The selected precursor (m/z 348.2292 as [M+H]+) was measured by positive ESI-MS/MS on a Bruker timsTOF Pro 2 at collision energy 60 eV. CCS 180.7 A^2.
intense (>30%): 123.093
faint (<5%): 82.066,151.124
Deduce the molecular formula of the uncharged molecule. C19H29N3O3
Elucidated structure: Cc1nn(C)c(C)c1CC(C)C(=O)N1C(C(=O)O)CC2CCCCC21
